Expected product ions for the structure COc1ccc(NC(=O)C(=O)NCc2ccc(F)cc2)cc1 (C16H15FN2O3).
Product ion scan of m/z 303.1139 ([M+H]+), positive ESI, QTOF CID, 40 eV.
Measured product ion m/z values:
83.0290 8
109.0449 100
132.0440 5
134.0766 3
136.0765 4
136.0838 2
162.0559 39
203.0629 4
